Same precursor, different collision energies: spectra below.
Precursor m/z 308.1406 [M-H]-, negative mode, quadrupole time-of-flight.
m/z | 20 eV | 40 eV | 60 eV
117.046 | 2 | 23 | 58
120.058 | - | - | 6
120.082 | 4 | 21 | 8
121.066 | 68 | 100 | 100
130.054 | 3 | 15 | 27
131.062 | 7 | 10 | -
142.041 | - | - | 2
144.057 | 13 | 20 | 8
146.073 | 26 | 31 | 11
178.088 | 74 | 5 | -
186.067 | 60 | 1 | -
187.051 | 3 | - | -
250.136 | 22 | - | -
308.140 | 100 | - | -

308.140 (C18H18N3O2-) dominates at low energy and 121.066 (C8H9O-) at high energy.
Fragments: 250.136 C16H16N3-; 186.067 C10H8N3O-; 178.088 C10H12NO2-; 146.073 C8H8N3-; 144.057 C8H6N3-; 131.062 C8H7N2-; 130.054 C8H6N2-; 121.066 C8H9O-
Formula: C18H19N3O2
Smiles: Cc1cccc(C)c1OCC(=O)NCc1nc2ccccc2[nH]1
Name: N-[(1H-1,3-benzodiazol-2-yl)methyl]-2-(2,6-dimethylphenoxy)acetamide
